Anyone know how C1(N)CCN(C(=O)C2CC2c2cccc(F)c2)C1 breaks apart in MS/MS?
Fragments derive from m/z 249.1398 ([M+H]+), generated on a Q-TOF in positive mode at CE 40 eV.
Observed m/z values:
87.092 8
109.046 21
115.055 46
125.039 8
133.046 27
135.061 54
145.046 100
163.056 21
Ion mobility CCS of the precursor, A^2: 159.8
